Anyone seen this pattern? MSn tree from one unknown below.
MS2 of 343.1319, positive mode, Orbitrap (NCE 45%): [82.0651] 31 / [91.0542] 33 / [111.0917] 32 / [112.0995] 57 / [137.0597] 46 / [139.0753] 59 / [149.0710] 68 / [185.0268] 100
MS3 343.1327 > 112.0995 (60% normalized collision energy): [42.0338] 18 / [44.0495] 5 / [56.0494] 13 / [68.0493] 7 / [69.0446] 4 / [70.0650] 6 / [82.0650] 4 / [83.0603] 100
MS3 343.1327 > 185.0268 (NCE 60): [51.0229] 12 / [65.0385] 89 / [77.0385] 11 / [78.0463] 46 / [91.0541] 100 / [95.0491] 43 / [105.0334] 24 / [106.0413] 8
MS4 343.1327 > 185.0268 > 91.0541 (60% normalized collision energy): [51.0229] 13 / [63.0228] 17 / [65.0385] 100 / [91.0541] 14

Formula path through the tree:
C15H23N2O5S+ -(C9H11O5S)-> C6H12N2+
C15H23N2O5S+ -(C7H14N2O2)-> C8H9O3S+ -(CH2O3S)-> C7H7+
Which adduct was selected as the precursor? [M+H]+. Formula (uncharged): C15H22N2O5S. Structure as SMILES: O=S(=O)(c1ccc(OC)c(C)c1)N1CCCN(CC(=O)O)CC1.
